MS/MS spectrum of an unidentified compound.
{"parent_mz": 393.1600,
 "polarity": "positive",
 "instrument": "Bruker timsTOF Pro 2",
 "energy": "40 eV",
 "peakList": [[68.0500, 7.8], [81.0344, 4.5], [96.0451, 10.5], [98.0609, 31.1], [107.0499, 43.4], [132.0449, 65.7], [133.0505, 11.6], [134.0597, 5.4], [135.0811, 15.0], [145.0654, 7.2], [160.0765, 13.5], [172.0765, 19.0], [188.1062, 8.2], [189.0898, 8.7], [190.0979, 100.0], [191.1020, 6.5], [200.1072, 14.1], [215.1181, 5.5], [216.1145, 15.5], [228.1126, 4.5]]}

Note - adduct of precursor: [M+H]+. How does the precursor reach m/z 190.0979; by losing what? C8H13NO3S. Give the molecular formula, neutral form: C18H24N4O4S. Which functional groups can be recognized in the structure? amide, benzene ring. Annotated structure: CCOc1ccc(-c2cn(C3CN(C(=O)CS(=O)(=O)C(C)C)C3)nn2)cc1.
